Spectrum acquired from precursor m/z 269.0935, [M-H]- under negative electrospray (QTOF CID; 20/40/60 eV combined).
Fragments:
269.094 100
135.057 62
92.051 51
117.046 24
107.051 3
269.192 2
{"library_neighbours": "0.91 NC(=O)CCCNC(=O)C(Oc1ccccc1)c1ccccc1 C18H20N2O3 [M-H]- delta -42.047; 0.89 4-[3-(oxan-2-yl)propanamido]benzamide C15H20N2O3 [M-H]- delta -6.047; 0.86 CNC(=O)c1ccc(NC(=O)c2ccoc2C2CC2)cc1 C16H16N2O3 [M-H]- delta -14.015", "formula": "C15H14N2O3", "fragments": "135.057 C7H7N2O-, 117.046 C7H5N2-, 92.051 C6H6N-", "name": "N-(4-carbamoylphenyl)-2-hydroxy-5-methylbenzamide", "smiles": "c1cc(O)c(C(=O)Nc2ccc(C(N)=O)cc2)cc1C"}
